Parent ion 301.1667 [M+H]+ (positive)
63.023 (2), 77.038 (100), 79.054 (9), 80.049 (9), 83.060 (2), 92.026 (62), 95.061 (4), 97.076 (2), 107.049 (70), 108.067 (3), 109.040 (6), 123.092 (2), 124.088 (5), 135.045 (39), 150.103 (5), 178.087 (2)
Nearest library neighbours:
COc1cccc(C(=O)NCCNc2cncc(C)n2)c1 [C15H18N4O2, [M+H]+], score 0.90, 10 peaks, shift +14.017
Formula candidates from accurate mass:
C10H26Cl2N6 (-0.6 ppm), C16H20N4O2 (+2.7 ppm), C11H20F4N4O (+7.0 ppm), C13H26F2O3S (+7.8 ppm), C9H25FN6S2 (+9.4 ppm); 25 CHNOPSFCl formulas within 10 ppm
Which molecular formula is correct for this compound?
C16H20N4O2
Peak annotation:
135.045 C8H7O2+, 107.049 C7H7O+, 77.038 C6H5+
double_bond_equivalents:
9
Anyone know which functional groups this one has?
amide; methoxy; benzene ring
SMILES:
COc1cccc(C(=O)NCCNc2nc(C)cnc2C)c1
Compound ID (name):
N-{2-[(3,6-dimethylpyrazin-2-yl)amino]ethyl}-3-methoxybenzamide
Instrument:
Bruker timsTOF Pro 2
Collision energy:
60 eV
CCS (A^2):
178.9
